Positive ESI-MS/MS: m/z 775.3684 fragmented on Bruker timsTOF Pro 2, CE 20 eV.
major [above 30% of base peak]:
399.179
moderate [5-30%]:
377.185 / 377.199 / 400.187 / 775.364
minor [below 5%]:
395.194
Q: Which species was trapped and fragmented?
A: [2M+Na]+
Q: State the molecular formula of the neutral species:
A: C22H24N4O2
Q: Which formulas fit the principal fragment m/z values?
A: 399.179 C22H24N4NaO2+
Q: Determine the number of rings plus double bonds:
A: 13
